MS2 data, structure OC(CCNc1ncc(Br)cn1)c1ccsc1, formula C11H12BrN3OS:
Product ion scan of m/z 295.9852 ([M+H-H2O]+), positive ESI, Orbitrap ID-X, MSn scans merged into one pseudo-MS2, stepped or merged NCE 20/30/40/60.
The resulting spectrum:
x 80.037 height 12 ion C4H4N2+
x 104.933 height 7
x 107.048 height 25 ion C5H5N3+
x 129.929 height 5
x 158.955 height 12 ion C4H4BrN2+
x 185.966 height 100 ion C5H5BrN3+
x 295.986 height 7 ion C11H11BrN3S+
